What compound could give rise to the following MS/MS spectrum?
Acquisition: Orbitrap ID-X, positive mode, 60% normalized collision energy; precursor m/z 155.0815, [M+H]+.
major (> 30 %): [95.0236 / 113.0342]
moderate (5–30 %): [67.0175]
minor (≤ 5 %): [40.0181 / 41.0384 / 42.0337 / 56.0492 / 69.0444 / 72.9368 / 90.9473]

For [M+H]+ the neutral molecule weighs 155.0815 - 1.0073 = 154.0742.
Candidate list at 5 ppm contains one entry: C7H10N2O2 (0.0 ppm, RDBE 4).
Product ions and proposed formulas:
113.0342 C4H5N2O2+, loss of propene (C3H6)
95.0236 C4H3N2O+, loss of C3H8O
Bond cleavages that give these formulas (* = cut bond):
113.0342 *n1nccc1C(=O)O
95.0236 *C(=O)c1ccnn1*
The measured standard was 1-isopropyl-1h-pyrazole-5-carboxylic acid (C7H10N2O2), SMILES CC(C)n1nccc1C(=O)O.
